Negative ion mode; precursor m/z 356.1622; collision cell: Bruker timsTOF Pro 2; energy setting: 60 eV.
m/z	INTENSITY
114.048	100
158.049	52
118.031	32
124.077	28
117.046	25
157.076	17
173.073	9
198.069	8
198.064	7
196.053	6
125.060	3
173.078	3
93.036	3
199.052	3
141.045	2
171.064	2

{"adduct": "[M-H]-", "formula": "C19H23N3O4", "fragments": "158.049 C9H6N2O-, 157.076 C10H9N2-, 124.077 C7H10NO-", "smiles": "COc1ccccc1-c1nn(C)cc1C(=O)NC1CCC(C(=O)O)CC1", "name": "4-[3-(2-methoxyphenyl)-1-methyl-1H-pyrazole-4-amido]cyclohexane-1-carboxylic acid"}
